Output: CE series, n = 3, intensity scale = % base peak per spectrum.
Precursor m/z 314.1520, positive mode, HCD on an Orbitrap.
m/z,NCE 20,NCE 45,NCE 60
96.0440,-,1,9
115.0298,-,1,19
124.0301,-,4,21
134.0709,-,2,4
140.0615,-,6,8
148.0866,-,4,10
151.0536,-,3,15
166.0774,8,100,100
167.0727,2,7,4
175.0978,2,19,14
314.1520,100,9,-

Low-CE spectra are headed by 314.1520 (C15H17FN7+); high-CE spectra are headed by 166.0774 (C8H9FN3+).
Note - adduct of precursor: [M+H]+
Determine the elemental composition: C15H16FN7
Candidate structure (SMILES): Cc1cc(N2CCN(c3ncc(F)cn3)CC2)n2nccc2n1
